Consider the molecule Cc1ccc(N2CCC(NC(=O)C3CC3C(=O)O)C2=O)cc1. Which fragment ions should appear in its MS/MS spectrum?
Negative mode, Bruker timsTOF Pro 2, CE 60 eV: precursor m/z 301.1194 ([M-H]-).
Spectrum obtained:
67.020,4.7 (C4H3O-)
83.051,70.6 (C5H7O-)
94.030,3.4 (C5H4NO-)
106.066,38.1 (C7H8N-)
108.046,5.2 (C6H6NO-)
110.061,100.0 (C6H8NO-)
130.065,6.6 (C9H8N-)
132.081,7.6 (C9H10N-)
Collision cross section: 178.8
